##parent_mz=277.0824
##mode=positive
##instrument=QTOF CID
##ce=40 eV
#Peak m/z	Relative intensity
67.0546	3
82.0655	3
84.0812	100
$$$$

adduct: [M+H]+
formula: C11H14F2N2O2S
diagnostic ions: 84.0812 = tetrahydropyridinium (piperidine type)
smiles: C1CNCC(NS(=O)(=O)c2cc(F)ccc2F)C1
